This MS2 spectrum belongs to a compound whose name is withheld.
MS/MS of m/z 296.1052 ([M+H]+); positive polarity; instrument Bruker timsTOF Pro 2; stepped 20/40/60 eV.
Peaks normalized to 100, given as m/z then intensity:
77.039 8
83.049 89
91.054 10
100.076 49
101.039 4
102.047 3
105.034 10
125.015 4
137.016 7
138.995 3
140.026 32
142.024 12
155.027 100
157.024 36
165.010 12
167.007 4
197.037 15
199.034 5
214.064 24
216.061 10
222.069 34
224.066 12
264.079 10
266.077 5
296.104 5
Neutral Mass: 295.0975
Precursor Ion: C15H19ClNO3+
Fragments: 222.069 C12H13ClNO+, 214.064 C10H13ClNO2+, 197.037 C10H10ClO2+, 165.010 C9H6ClO+, 155.027 C8H8ClO+, 140.026 C7H7ClN+, 100.076 C5H10NO+, 83.049 C5H7O+
Neutral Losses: C3H6O2 (C3H6O2 (methyl acetate or propionic acid)) to 222.069
Diagnostic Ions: 91.054 = benzyl/tropylium, 77.039 = phenyl
Formula: C15H18ClNO3
Rdbe: 7
Groups: ester; amide; methoxy; benzene ring; aryl chloride
Smiles: COC(=O)CC(NC(=O)C1CC1C)c1ccccc1Cl
